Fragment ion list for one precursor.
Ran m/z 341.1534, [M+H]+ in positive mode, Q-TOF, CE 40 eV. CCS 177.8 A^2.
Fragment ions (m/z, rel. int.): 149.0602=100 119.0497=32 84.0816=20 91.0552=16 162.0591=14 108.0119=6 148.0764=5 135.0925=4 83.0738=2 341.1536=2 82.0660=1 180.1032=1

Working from [M+H]+: M = 341.1534 - 1.0073 = 340.1461 Da.
Mass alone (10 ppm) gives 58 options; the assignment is C16H24N2O4S, error +1.3 ppm, RDBE 6.
Reading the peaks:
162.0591 C6H12NO2S+, loss of C10H13NO2
149.0602 C9H9O2+, loss of C7H16N2O2S
148.0764 C9H10NO+, loss of C7H15NO3S
119.0497 C8H7O+, loss of C8H18N2O3S
108.0119 C2H6NO2S+, loss of C14H19NO2
91.0552 C7H7+, loss of C9H18N2O4S; benzyl/tropylium
84.0816 C5H10N+, loss of C11H15NO4S; tetrahydropyridinium (piperidine type)
Annotation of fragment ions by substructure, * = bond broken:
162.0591 *C1CCN(S(C)(=O)=O)CC1
149.0602 *Cc1ccccc1C(=O)OC
148.0764 *C(=O)c1ccccc1CN(*)C
119.0497 *Cc1ccccc1C(*)=O
Final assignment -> methyl 2-{[(1-methanesulfonylpiperidin-4-yl)(methyl)amino]methyl}benzoate, C16H24N2O4S, COC(=O)c1ccccc1CN(C)C1CCN(S(C)(=O)=O)CC1
